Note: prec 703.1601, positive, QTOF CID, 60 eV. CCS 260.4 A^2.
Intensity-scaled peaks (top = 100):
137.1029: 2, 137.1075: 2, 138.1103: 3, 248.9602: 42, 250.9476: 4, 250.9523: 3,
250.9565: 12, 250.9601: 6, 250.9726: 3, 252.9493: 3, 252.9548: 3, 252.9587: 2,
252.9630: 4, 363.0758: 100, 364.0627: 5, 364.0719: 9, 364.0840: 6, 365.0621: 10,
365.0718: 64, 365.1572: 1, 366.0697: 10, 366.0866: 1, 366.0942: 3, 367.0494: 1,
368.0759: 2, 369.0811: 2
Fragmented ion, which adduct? [2M+Na]+. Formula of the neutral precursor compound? C15H18Cl2N4O. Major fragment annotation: 248.9602 C9H4Cl2N2NaO+. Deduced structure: CC1CN(C)CCN1C(=O)Cc1cn2cc(Cl)cc(Cl)c2n1.
